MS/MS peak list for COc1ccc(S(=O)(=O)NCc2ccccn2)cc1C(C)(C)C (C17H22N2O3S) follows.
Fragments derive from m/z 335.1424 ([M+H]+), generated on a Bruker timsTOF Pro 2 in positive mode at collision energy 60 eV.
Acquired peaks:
strong (>30%): 77.039 91.054 92.050 105.070 133.065
medium (5-30%): 79.054 107.061 117.070
CCS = 184.3
